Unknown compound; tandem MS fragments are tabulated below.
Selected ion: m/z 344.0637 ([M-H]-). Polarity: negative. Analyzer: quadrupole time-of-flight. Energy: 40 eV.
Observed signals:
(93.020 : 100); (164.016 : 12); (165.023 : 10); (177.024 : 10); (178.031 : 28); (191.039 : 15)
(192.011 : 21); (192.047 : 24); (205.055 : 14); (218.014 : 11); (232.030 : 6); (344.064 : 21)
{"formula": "C15H15N5OS2", "smiles": "Cc1nc(-c2nnc[nH]2)sc1C(=O)N(Cc1ccsc1)C1CC1"}
